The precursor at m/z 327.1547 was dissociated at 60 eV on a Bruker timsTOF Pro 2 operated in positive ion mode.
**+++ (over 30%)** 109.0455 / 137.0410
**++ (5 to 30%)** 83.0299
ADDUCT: [M+H]+
CANDIDATE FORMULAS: C15H28ClFO2S (-2.6 ppm), C16H23FN2O2S (+3.1 ppm), C8H19F5N6O2 (-4.7 ppm); 44 CHNOPSFCl formulas within 10 ppm
FORMULA: C16H23FN2O2S
FRAGMENTS: 109.0455 C7H6F+
SMILES: Cc1ccc(C(=O)NCC(C)(C)N2CCS(=O)CC2)cc1F
